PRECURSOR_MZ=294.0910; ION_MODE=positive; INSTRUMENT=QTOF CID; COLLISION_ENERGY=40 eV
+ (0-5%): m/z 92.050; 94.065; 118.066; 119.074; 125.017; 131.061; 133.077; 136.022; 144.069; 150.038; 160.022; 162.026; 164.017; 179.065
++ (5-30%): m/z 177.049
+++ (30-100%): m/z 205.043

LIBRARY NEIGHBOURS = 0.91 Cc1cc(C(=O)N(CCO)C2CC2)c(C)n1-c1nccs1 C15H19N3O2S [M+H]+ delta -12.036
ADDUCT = [M+H]+
FORMULA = C13H15N3O3S
SMILES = Cc1cc(C(=O)NCCC(=O)O)c(C)n1-c1nccs1
NAME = 3-{[2,5-dimethyl-1-(1,3-thiazol-2-yl)-1H-pyrrol-3-yl]formamido}propanoic acid
